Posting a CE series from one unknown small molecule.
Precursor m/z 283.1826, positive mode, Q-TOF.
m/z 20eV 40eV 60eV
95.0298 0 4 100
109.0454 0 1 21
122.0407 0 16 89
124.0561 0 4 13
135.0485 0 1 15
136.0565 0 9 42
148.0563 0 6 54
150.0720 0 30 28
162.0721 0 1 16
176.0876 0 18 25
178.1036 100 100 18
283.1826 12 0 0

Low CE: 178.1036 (C11H13FN+) most intense. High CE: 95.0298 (C6H4F+) most intense.
- Which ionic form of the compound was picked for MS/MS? [M+H]+
- Which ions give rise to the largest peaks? 178.1036 C11H13FN+, 176.0876 C11H11FN+, 162.0721 C10H9FN+, 150.0720 C9H9FN+, 148.0563 C9H7FN+, 136.0565 C8H7FN+, 135.0485 C8H6FN+, 124.0561 C7H7FN+
- What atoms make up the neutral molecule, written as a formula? C15H23FN2O2
- Write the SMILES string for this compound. CC(O)C(O)CNC1CCCN(c2cccc(F)c2)C1
